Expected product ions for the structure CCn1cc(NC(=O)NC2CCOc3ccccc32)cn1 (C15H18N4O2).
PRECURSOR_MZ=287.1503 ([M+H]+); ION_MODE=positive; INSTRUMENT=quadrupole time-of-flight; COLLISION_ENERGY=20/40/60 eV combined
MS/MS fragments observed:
<peaks>
77.039 6;
79.054 5;
82.040 4;
95.060 3;
103.054 5;
105.070 25;
110.035 45;
112.087 3;
133.065 37;
138.067 100;
155.093 8;
287.151 47
</peaks>
